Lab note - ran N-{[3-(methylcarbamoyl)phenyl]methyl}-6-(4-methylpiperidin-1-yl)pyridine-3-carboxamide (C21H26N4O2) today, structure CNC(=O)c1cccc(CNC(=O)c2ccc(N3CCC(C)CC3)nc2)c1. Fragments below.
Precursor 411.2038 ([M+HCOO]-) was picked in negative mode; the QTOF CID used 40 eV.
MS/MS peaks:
132.045 (4, C8H6NO-), 161.072 (28, C9H9N2O-), 175.124 (11, C11H15N2-), 189.067 (76, C10H9N2O2-), 308.179 (7, C19H22N3O-), 365.200 (100, C21H25N4O2-)
